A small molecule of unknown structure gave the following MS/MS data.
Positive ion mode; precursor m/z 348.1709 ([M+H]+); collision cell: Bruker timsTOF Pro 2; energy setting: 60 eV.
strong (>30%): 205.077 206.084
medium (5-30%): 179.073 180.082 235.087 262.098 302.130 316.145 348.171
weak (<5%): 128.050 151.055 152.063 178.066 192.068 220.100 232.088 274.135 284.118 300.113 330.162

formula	C21H21N3O2
smiles	CC1CN(C(=O)c2cc(-c3ccncc3)nc3ccccc23)CC1CO
name	[(3S,4S)-4-methyl-1-[2-(pyridin-4-yl)quinoline-4-carbonyl]pyrrolidin-3-yl]methanol
